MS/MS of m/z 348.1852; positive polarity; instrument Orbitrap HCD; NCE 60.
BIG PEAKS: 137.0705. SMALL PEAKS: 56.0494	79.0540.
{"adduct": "[M+H]+", "neutral_mass": "347.1780", "formula": "C17H25N5OS", "fragments": "137.0705 C7H9N2O+", "smiles": "CCc1nc(CN2CCN(C(=O)c3c(C)nn(C)c3C)CC2)cs1"}
